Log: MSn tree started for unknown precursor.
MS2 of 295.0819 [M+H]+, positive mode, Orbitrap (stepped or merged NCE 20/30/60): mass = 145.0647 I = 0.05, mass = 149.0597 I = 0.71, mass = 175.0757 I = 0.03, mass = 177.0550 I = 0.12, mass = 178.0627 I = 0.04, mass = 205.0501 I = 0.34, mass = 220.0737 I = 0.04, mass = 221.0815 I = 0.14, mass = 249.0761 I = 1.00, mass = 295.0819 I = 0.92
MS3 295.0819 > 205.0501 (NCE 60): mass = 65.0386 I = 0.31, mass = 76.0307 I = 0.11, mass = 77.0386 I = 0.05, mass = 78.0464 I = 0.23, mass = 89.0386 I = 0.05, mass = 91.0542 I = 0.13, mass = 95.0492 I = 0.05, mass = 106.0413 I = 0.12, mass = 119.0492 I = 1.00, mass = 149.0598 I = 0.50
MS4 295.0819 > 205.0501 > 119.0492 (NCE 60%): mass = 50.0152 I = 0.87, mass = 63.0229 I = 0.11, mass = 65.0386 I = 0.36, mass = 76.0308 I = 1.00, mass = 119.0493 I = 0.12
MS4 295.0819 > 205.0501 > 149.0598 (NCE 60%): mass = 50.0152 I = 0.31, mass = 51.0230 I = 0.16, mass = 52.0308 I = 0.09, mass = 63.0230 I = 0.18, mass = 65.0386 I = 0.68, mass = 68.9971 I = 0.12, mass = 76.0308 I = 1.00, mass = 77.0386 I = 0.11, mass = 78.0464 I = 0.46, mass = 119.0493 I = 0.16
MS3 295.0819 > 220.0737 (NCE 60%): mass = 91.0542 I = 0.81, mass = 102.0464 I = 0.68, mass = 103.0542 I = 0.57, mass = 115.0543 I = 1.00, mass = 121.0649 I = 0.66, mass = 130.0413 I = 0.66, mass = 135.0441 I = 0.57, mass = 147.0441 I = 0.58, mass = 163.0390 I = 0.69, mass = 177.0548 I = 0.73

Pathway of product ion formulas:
C14H15O7+ -(C3H6O3)-> C11H9O4+ -(C2O2)-> C9H9O2+
C14H15O7+ -(C2H3O3)-> C12H12O4+
What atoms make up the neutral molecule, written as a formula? C14H14O7. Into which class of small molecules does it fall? Isocoumarins and derivatives. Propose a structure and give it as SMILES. COc1cc(OC)c2c(=O)oc(CC(O)C(=O)O)cc2c1.
